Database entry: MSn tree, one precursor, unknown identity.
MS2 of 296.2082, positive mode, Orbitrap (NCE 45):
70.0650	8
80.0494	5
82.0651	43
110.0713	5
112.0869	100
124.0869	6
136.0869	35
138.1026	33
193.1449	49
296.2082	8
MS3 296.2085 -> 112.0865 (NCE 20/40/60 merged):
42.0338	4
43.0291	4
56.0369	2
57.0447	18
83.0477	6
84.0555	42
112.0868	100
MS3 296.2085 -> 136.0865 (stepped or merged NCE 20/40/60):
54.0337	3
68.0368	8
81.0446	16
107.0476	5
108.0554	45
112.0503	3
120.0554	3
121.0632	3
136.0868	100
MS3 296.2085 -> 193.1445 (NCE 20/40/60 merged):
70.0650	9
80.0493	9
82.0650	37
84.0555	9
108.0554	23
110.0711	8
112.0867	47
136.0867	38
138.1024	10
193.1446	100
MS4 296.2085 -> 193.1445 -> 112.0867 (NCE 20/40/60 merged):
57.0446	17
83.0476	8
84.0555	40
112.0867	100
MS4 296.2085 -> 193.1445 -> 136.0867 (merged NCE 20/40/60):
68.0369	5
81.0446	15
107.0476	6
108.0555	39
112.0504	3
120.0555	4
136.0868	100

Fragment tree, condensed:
C14H26N5O2+ -(C9H16N2O2)-> C5H10N3+
C14H26N5O2+ -(C7H16N2O2)-> C7H10N3+
C14H26N5O2+ -(C4H9NO2)-> C10H17N4+ -(C5H7N)-> C5H10N3+
C14H26N5O2+ -(C4H9NO2)-> C10H17N4+ -(C3H7N)-> C7H10N3+
PRECURSOR_TYPE: [M+H]+. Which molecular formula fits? C14H25N5O2. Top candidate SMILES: CCn1ccnc1N1CCN(CC(=O)NCCOC)CC1.
